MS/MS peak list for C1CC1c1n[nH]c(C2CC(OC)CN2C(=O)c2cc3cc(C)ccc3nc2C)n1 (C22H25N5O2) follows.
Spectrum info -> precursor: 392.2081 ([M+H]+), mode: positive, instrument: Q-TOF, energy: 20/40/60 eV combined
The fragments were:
dominant (>30%)	392.2102,184.0766,156.0816
intermediate (5-30%)	141.0578,129.0705
minor (<5%)	186.0924,128.0614,116.0510,115.0547
